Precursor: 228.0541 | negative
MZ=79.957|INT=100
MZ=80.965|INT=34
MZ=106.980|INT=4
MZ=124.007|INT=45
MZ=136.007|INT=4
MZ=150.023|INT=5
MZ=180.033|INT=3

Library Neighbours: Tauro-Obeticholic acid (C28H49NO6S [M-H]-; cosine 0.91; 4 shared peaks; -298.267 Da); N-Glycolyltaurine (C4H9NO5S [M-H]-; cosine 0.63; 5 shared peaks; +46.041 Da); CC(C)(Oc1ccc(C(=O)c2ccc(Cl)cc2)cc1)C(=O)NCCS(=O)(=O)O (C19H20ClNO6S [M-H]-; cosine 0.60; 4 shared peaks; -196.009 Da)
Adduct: [M-H]-
Formula: C6H15NO6S
Precursor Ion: C6H14NO6S-
Fragments: 124.007 C2H6NO3S-; 80.965 HO3S-; 79.957 O3S-
Class: Organic sulfonic acids and derivatives / Organosulfonic acids and derivatives
Groups: alcohol; secondary amine; sulfonic acid
Name: TES
Smiles: O=S(=O)(O)CCNC(CO)(CO)CO
Instrument: Orbitrap ID-X
Collision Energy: 60% (normalized)
